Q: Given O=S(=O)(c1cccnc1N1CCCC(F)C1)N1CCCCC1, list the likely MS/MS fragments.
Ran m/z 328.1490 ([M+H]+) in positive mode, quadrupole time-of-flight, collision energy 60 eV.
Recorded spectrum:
+++ (> 30 %) | 78.0346, 110.0066, 119.0612, 131.0610, 137.0171 [C6H5N2S+], 150.0264, 157.0764 [C10H9N2+], 187.0328
